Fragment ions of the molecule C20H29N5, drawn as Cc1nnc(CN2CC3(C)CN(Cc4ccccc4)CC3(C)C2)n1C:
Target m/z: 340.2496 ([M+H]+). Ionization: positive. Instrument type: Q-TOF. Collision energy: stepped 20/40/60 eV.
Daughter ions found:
strong (>30%): 91.0548 [C7H7+] 134.0969 [C9H12N+] 243.1860 [C16H23N2+] 340.2498 [C20H30N5+]
medium (5-30%): 110.0970 [C7H12N+] 186.1282 [C13H16N+]
weak (<5%): 124.1127 [C8H14N+] 200.1436 [C14H18N+]
CCS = 182.3
